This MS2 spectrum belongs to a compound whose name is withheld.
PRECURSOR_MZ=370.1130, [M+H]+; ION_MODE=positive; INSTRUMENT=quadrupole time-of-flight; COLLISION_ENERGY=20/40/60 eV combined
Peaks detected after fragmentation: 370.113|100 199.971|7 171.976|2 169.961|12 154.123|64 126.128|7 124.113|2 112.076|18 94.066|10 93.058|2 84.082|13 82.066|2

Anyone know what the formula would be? C16H24BrN3O2
Structure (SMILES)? COc1ncc(Br)cc1CNC(=O)C1CCN(C(C)C)CC1
